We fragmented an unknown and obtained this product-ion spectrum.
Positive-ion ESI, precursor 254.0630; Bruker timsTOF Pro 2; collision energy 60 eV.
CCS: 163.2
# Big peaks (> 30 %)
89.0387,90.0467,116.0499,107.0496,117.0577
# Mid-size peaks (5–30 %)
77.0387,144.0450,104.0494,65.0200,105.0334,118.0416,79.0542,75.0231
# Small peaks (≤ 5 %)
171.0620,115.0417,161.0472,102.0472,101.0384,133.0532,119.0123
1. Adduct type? [M+H]+
2. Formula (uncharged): C12H9F2NO3
3. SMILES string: O=C(OCC(F)F)c1ccc(-c2cnco2)cc1
